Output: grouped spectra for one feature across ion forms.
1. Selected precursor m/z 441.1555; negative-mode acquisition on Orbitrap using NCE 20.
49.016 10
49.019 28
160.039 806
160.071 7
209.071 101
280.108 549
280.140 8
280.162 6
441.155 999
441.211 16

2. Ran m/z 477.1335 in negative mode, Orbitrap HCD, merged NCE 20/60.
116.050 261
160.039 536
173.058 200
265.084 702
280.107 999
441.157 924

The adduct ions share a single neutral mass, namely 442.1628 from 441.1555 as [M-H]-; 442.1641 from 477.1335 as [M+Cl]-.
Formula	C25H22N4O4
Fragments	from the [M+Cl]- precursor, 441.157 C25H21N4O4-
Smiles	COc1ccc(-n2c(C)nc3ccc(NC(=O)CNC(=O)c4ccccc4)cc3c2=O)cc1
